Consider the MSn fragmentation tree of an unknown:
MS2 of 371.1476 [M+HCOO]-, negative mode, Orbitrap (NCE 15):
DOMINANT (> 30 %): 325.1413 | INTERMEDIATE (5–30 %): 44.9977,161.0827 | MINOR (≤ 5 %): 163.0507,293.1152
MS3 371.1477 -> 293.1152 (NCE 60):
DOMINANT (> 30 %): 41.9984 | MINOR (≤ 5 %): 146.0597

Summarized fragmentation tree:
C17H19N6O4- -(C2H6O3)-> C15H13N6O-
FORMULA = C16H18N6O2
SMILES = COc1ncccc1CNC(=O)Nc1cnc2c(c1)c(C)nn2C
